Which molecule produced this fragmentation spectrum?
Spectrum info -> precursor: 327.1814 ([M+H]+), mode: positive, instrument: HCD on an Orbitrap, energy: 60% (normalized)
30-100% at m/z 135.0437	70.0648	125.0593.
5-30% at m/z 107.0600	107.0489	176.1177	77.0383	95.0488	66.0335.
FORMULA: C18H22N4O2
SMILES: COc1cccc(C(=O)NCc2nc(C)cc(N3CCCC3)n2)c1
